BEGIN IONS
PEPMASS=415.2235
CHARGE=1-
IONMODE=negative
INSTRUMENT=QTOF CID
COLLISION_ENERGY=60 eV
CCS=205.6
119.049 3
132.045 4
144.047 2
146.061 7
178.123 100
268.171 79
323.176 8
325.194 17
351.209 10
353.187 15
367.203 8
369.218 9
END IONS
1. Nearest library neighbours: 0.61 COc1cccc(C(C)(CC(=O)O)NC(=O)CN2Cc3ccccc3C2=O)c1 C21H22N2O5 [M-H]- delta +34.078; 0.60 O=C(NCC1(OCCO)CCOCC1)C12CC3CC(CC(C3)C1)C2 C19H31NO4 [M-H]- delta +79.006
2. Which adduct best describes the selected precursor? [M+HCOO]-
3. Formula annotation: C22H30N2O3
4. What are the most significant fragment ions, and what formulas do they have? 369.218 C22H29N2O3-; 353.187 C21H25N2O3-; 351.209 C22H27N2O2-; 325.194 C20H25N2O2-; 323.176 C20H23N2O2-; 268.171 C18H22NO-; 178.123 C11H16NO-; 146.061 C9H8NO-
5. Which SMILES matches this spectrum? CC(O)CNC(=O)c1ccc(CNC(=O)C23CC4CC(CC(C4)C2)C3)cc1
